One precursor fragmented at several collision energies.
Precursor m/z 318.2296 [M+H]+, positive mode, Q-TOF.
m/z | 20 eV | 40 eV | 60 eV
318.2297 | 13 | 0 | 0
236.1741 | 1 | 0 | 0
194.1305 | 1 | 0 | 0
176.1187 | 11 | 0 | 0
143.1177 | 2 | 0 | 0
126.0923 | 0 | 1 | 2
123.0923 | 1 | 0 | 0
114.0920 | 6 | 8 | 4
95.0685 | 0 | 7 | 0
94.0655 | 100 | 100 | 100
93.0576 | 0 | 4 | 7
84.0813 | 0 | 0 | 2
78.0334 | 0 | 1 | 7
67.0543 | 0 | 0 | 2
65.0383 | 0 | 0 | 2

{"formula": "C17H27N5O", "smiles": "CCN1CCOC(CNCc2ccn(C)c2)C1c1nccn1C", "name": "{[(2S,3S)-4-ethyl-3-(1-methyl-1H-imidazol-2-yl)morpholin-2-yl]methyl}[(1-methyl-1H-pyrrol-3-yl)methyl]amine"}
